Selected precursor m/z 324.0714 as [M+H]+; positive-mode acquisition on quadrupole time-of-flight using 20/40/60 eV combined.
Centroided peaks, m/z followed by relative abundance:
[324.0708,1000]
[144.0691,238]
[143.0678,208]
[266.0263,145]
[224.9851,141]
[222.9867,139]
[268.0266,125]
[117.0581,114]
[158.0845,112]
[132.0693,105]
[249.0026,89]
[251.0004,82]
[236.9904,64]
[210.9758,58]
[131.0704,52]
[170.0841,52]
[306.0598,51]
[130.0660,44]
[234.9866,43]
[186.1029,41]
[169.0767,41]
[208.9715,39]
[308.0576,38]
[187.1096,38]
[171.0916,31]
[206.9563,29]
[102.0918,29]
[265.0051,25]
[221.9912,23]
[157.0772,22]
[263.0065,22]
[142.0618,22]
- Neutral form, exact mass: 323.0633
- What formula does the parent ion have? C14H19BrN3O+
- Peak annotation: 306.0598 C14H17BrN3+, 249.0026 C11H10BrN2+, 234.9866 C10H8BrN2+, 222.9867 C9H8BrN2+, 170.0841 C11H10N2+, 158.0845 C10H10N2+, 144.0691 C9H8N2+, 132.0693 C8H8N2+
- Composition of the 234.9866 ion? C10H8BrN2+
- What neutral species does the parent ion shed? H2O (water) to 306.0598
- What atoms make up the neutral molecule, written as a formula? C14H18BrN3O
- Total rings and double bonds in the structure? 7
- What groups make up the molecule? alcohol, tertiary amine, aniline nitrogen, nitrile, benzene ring, piperazine, aryl bromide
- Which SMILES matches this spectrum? CC(CO)N1CCN(c2ccc(Br)cc2C#N)CC1
- Name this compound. 5-bromo-2-[4-(1-hydroxypropan-2-yl)piperazin-1-yl]benzonitrile
